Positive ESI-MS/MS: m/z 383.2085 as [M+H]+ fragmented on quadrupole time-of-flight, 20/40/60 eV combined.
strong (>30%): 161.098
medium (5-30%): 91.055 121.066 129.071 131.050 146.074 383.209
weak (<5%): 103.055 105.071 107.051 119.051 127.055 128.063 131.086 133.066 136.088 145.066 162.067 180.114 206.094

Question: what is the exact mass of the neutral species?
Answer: 382.2005
Question: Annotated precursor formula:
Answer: C21H27N4O3+
Question: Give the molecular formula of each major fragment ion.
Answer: 161.098 C11H13O+, 146.074 C8H8N3+, 121.066 C8H9O+
Question: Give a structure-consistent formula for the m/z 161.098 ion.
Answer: C11H13O+
Question: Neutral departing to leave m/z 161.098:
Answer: C10H14N4O2
Question: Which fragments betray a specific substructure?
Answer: 91.055 = benzyl/tropylium
Question: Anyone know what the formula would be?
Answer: C21H26N4O3
Question: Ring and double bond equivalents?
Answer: 11
Question: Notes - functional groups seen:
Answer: methoxy; aniline nitrogen; urea; benzene ring; pyridine; morpholine
Question: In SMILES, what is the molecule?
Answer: COc1ccc(C(NC(=O)Nc2cccnc2N2CCOCC2)C2CC2)cc1
